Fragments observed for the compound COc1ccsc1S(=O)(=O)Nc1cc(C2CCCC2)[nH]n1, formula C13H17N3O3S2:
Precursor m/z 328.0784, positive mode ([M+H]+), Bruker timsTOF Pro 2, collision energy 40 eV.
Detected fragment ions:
77.038; 35
79.055; 58
80.050; 142
85.011; 298 [C4H5S+]
93.057; 98 [C6H7N+]
94.065; 52
98.990; 59 [C4H3OS+]
101.006; 168 [C4H5OS+]
109.063; 63
110.072; 668 [C5H8N3+]
114.014; 322 [C3H4N3S+]
120.081; 33 [C8H10N+]
121.089; 41
122.071; 81 [C6H8N3+]
123.079; 39
129.001; 239
150.103; 1000 [C8H12N3+]
162.103; 69
176.968; 256 [C5H5O3S2+]
214.065; 97 [C8H12N3O2S+]
